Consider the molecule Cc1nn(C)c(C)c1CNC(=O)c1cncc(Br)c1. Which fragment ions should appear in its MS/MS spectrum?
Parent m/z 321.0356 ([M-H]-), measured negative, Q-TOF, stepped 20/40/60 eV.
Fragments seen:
78.9193 : 100, 155.9456 : 41, 198.9511 : 49, 321.0357 : 85
Collision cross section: 171.0
